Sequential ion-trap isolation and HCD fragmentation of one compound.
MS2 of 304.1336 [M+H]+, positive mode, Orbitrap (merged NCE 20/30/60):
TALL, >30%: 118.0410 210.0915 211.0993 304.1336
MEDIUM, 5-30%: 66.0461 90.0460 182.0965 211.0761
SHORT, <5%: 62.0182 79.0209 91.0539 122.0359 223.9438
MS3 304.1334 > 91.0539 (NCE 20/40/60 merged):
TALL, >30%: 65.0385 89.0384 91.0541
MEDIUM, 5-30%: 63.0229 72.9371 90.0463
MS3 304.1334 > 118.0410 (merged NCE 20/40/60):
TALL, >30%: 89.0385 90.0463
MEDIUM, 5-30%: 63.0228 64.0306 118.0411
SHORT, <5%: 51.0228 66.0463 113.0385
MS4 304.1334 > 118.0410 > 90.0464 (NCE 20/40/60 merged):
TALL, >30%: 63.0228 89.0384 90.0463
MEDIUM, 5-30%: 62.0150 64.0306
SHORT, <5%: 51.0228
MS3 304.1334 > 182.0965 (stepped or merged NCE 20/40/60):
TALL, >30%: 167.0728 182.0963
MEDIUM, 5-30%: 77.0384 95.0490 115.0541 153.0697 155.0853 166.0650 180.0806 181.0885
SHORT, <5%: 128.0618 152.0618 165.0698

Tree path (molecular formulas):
C20H18NO2+ -(C13H11NO2)-> C7H7+
C20H18NO2+ -(C12H12NO)-> C8H6O+ -(CO)-> C7H6+
C20H18NO2+ -(C7H6O2)-> C13H12N+
- Elemental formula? C20H17NO2
- Structure, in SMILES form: O=C(Nc1ccccc1)c1ccc(COc2ccccc2)cc1
